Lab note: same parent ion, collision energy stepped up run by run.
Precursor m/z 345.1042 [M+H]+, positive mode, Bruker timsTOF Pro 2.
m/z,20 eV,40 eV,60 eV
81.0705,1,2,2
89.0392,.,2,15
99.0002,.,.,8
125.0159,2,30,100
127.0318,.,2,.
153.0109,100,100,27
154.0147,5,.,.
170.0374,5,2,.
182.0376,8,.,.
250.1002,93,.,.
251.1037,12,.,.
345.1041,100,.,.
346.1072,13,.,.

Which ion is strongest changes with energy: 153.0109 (C8H6ClO+) at the low end, 125.0159 (C7H6Cl+) at the high end.
- Which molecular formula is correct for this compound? C15H21ClN2O3S
- Structure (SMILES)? Clc1cc(C)cc(C(=O)NCC2CCCC2NS(C)(=O)=O)c1
